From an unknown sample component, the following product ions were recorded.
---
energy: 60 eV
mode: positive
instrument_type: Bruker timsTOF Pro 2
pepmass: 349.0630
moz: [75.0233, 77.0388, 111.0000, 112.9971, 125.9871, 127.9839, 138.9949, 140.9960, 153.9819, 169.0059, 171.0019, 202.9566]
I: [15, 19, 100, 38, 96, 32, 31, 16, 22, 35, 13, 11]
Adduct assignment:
[M+H]+
Peak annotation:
138.9949 C7H4ClO+; 111.0000 C6H4Cl+; 77.0388 C6H5+
Fragment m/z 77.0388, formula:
C6H5+
Which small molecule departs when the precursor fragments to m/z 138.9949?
C6H14N2O4S
Key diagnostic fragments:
77.0388 = phenyl
Give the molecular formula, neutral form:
C13H17ClN2O5S
Count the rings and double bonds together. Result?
6
Top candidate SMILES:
COC(=O)c1ccc(Cl)cc1S(=O)(=O)N(C)CC(=O)N(C)C
Title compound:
methyl 4-chloro-2-{[(dimethylcarbamoyl)methyl](methyl)sulfamoyl}benzoate
